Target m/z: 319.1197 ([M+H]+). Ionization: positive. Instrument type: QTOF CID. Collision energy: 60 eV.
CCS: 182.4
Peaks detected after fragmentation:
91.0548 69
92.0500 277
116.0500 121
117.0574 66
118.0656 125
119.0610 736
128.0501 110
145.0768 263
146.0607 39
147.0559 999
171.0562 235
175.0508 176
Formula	C18H14N4O2
Smiles	n1(C)c(=O)[nH]c2ccc(C(=O)Nc3cnc4ccccc4c3)cc21
